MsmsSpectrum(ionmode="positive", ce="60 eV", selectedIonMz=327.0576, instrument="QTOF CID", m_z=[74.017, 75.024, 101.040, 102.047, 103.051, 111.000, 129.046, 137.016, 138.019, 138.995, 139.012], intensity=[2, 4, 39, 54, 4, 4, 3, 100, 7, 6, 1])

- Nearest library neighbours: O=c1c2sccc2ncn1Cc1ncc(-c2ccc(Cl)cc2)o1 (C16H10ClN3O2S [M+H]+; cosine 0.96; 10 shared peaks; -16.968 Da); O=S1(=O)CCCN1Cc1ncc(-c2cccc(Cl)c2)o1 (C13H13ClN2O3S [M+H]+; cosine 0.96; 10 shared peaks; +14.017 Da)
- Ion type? [M+H]+
- Candidate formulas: C10H8F2N8OS (-2.0 ppm), C10H14ClF2N4O2P (-2.4 ppm), C14H15ClN2O3S (+3.5 ppm), C9H15FN4O4S2 (-4.8 ppm); 106 CHNOPSFCl formulas within 10 ppm
- Formula: C14H15ClN2O3S
- Major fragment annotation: 111.000 C6H4Cl+, 75.024 C6H3+
- How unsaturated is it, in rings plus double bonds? 8
- SMILES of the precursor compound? Cc1nc(CN2CCCS2(=O)=O)oc1-c1ccc(Cl)cc1
- Give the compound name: 2-{[5-(4-chlorophenyl)-4-methyl-1,3-oxazol-2-yl]methyl}-1lambda6,2-thiazolidine-1,1-dione
